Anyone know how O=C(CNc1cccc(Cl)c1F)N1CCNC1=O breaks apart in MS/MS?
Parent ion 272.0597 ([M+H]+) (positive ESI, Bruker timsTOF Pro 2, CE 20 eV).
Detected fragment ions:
strong (>30%): 127.0508 [C5H7N2O2+] 158.0172 [C7H6ClFN+]
medium (5-30%): 87.0560 [C3H7N2O+]
weak (<5%): 254.0500 [C11H10ClFN3O+] 272.0602 [C11H12ClFN3O2+]
Collision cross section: 157.8
